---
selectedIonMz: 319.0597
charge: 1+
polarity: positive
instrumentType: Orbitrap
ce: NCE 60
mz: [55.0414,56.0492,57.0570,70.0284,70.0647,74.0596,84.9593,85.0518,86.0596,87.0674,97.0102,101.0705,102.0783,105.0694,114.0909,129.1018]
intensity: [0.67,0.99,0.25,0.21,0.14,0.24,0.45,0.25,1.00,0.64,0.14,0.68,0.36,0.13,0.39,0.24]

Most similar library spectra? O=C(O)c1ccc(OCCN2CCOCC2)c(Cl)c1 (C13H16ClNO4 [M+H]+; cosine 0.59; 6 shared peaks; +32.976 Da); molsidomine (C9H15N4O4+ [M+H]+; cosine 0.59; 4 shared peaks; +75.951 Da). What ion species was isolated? [M+H]+. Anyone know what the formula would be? C13H16Cl2N2O3. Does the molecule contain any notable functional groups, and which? amide, benzene ring, morpholine, aryl chloride. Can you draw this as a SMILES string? CC(Oc1ccc(Cl)cc1Cl)C(=O)NN1CCOCC1.
